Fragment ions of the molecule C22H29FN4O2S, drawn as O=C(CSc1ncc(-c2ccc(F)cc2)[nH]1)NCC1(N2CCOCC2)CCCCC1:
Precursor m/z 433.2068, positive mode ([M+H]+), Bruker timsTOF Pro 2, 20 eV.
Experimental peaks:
```
* 112.1127 -> 3 = C7H14N+
* 235.0337 -> 13 = C11H8FN2OS+
* 346.1387 -> 89 = C18H21FN3OS+
* 433.2073 -> 100 = C22H30FN4O2S+
```
Ion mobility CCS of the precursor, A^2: 197.7
